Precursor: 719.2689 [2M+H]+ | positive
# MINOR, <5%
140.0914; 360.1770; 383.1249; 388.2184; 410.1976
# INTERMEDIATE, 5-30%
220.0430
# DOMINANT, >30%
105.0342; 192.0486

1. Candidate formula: C18H21N3O3S
2. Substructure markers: 105.0342 = benzoyl
3. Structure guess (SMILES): O=C(C1CSCN1C(=O)c1ccccc1)N1CCN(C2CC2)C(=O)C1
4. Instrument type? Bruker timsTOF Pro 2
5. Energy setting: 60 eV
6. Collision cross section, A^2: 250.0
